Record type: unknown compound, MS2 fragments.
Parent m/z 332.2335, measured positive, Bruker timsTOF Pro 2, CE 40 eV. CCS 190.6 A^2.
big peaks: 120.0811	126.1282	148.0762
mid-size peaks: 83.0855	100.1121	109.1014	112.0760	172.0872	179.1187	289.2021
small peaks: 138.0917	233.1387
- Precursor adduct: [M+H]+
- Best-fit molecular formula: C19H29N3O2
- Inferred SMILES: CNC(=O)c1ccc(CN(C)C(=O)C(N)CC2CCCCC2)cc1
